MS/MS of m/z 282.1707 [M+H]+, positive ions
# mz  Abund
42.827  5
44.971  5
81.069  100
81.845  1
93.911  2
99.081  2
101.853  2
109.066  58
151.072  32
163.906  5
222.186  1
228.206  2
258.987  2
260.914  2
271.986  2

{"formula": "C15H23NO4", "precursor_ion": "C15H24NO4+", "groups": "amide, alcohol, furan", "smiles": "Cc1oc(C(C)C)cc1C(=O)NCC1(O)CCOCC1", "name": "N-[(4-hydroxyoxan-4-yl)methyl]-2-methyl-5-(propan-2-yl)furan-3-carboxamide", "instrument": "Bruker timsTOF Pro 2", "collision_energy": "60 eV", "ccs": "243.8"}
